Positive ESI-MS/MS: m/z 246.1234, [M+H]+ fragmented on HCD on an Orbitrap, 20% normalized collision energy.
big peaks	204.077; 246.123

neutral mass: 245.1164
candidate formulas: C13H15N3O2 (-1.2 ppm), C10H19ClF3N (+1.3 ppm), C8H16ClN7 (+2.3 ppm), C5H17ClFN7O (-2.4 ppm), C8H15F4N3O (+4.1 ppm)
formula: C13H15N3O2
fragments: 204.077 C10H10N3O2+
groups: carboxylic acid, pyridine, pyrazole
smiles: CC(C)n1ncc2c(C(=O)O)cc(C3CC3)nc21
